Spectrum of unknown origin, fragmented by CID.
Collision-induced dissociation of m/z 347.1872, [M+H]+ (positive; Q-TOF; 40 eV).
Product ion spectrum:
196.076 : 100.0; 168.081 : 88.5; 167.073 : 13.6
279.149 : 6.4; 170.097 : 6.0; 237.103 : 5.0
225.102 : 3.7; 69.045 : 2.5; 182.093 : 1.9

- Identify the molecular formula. C21H22N4O
- Structure, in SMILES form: O=C(c1cc(C2CC2)nc2ccccc12)N1CCC(n2ccnc2)CC1
- Which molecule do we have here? 2-cyclopropyl-4-[4-(1H-imidazol-1-yl)piperidine-1-carbonyl]quinoline
